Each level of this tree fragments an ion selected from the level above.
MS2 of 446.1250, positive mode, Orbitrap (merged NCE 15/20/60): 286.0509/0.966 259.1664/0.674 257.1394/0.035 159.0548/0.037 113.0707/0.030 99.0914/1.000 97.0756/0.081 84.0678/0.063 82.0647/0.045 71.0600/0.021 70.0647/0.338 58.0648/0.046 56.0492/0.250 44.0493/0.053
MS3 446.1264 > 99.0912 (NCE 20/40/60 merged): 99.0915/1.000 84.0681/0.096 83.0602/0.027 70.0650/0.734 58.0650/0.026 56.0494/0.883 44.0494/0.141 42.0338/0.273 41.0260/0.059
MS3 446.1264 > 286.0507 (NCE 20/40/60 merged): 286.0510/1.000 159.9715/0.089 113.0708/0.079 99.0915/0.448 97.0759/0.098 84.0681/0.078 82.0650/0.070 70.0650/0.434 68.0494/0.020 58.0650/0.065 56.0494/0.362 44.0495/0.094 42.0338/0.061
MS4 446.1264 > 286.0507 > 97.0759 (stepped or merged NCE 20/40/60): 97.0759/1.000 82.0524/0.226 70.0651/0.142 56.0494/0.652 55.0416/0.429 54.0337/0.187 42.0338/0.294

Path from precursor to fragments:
C20H22Cl2N7O+ -(C15H11Cl2N5O)-> C5H11N2+
C20H22Cl2N7O+ -(C8H8N4)-> C12H14Cl2N3O+ -(C7H5Cl2NO)-> C5H9N2+
1. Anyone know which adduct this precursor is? [M+H]+
2. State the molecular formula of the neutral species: C20H21Cl2N7O
3. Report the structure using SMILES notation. Cc1ccc(-n2nnnc2CN2CCN(C(=O)Nc3ccc(Cl)c(Cl)c3)CC2)cc1
